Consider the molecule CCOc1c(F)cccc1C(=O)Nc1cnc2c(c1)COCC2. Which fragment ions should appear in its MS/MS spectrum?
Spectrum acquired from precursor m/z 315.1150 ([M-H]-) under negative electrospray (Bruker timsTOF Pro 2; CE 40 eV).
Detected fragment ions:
S, over 30%: 111.0253 [C6H4FO-]	257.0736 [C14H10FN2O2-]	287.0841 [C15H12FN2O3-]	149.0722 [C8H9N2O-] | M, 5 to 30%: 119.0616 [C7H7N2-]	95.0302 [C6H4F-]	145.0404 [C8H5N2O-] | W, up to 5%: 75.0240 [C6H3-]	255.0582 [C14H8FN2O2-]	91.0193 [C6H3O-]	285.0674 [C15H10FN2O3-]	120.0454 [C7H6NO-]
